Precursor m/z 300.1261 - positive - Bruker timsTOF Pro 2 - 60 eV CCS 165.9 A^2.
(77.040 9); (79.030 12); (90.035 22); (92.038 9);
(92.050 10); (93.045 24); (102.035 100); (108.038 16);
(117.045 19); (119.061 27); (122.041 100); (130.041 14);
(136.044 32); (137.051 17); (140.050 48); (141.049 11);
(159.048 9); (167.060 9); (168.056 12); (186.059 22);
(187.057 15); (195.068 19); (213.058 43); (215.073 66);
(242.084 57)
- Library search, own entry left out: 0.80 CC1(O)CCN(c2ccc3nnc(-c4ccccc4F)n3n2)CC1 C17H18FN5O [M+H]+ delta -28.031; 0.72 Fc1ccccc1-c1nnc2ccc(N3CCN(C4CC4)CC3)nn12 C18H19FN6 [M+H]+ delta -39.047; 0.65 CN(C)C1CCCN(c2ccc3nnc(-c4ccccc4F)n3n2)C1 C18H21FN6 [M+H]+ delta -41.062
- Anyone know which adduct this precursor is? [M+H]+
- Neutral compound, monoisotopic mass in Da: 299.1182
- Which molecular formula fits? C15H14FN5O
- Formula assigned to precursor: C15H15FN5O+
- Which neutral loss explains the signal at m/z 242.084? C3H6O
- What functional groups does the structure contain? alcohol; benzene ring; aryl fluoride
- Structure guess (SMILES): OCC1CN(c2ccc3nnc(-c4ccccc4F)n3n2)C1
- Which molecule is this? {1-[3-(2-fluorophenyl)-[1,2,4]triazolo[4,3-b]pyridazin-6-yl]azetidin-3-yl}methanol
